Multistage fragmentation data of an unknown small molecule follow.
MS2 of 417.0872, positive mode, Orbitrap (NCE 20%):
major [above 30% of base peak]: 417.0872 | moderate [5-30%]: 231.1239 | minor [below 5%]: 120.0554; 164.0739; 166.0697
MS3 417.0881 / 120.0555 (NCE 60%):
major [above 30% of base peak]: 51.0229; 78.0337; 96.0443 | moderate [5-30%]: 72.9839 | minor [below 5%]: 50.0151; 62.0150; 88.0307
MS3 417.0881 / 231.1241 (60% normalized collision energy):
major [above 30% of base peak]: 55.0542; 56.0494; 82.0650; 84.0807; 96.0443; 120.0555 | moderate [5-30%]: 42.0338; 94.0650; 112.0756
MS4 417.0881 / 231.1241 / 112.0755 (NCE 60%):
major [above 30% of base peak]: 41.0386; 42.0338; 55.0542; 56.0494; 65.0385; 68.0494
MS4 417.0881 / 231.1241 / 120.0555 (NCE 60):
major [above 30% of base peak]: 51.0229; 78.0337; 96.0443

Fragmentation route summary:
C20H19Cl2N4O2+, minus C14H13Cl2NO2 gives C6H6N3+
C20H19Cl2N4O2+, minus C8H4Cl2O gives C12H15N4O+, minus C6H5N3 gives C6H10NO+
C20H19Cl2N4O2+, minus C8H4Cl2O gives C12H15N4O+, minus C6H9NO gives C6H6N3+
{"adduct": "[M+H]+", "formula": "C20H18Cl2N4O2", "smiles": "O=C(Cc1ccc(Cl)c(Cl)c1)N1CCC(c2nc(-c3ccccn3)no2)CC1"}
